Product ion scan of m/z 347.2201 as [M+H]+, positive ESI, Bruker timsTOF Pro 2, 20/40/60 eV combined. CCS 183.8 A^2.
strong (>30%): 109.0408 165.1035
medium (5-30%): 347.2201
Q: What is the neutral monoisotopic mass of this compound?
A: 346.2117
Q: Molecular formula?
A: C17H26N6O2
Q: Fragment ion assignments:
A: 165.1035 C9H13N2O+; 109.0408 C5H5N2O+
Q: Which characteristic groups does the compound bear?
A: amide; alcohol; piperidine; pyrazole
Q: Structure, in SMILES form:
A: Cc1c(C(=O)N2CCCC(O)(Cn3ccnn3)C2)cnn1CC(C)C
